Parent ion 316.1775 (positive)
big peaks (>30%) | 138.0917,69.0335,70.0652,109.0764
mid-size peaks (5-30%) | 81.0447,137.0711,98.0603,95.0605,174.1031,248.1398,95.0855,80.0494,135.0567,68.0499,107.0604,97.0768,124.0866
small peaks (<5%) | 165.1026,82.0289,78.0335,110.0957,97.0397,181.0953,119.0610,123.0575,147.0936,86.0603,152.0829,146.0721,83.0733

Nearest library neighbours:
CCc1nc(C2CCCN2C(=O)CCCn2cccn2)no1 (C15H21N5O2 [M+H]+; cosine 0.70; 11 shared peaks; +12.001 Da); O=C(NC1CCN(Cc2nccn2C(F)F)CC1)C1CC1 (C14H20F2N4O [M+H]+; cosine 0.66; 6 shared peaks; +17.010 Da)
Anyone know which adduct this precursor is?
[M+H]+
Theoretical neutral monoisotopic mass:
315.1695
Candidate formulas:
C10H27Cl2N7 (-0.9 ppm), C8H23ClFN9O (+1.3 ppm), C16H21N5O2 (+2.2 ppm), C13H25ClF3N3 (+4.2 ppm); 24 CHNOPSFCl formulas within 10 ppm
What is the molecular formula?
C16H21N5O2
Fragment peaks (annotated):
138.0917 C8H12NO+; 137.0711 C7H9N2O+; 109.0764 C6H9N2+; 98.0603 C5H8NO+; 95.0605 C5H7N2+; 81.0447 C4H5N2+; 70.0652 C4H8N+; 69.0335 C4H5O+
Structure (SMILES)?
O=C(CCCn1cccn1)N1CCCC1c1noc(C2CC2)n1
Instrument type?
Bruker timsTOF Pro 2
CE:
60 eV
CCS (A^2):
175.2
